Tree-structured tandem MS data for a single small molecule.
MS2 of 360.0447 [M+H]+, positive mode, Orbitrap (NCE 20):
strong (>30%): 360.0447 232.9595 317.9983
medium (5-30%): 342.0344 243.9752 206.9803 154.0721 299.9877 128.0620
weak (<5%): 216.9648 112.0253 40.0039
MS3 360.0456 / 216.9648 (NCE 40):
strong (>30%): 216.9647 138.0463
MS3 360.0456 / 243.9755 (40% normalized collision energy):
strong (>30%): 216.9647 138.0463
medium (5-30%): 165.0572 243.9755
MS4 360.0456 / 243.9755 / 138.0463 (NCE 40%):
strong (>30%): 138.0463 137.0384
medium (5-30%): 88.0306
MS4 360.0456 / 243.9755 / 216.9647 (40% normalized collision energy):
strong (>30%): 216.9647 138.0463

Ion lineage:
C15H15BrN5O+, minus C4H9N5O gives C11H6Br+
FORMULA	C15H14BrN5O
SMILES	CCCn1nnc(NC(=O)c2cccc3c(Br)cccc23)n1
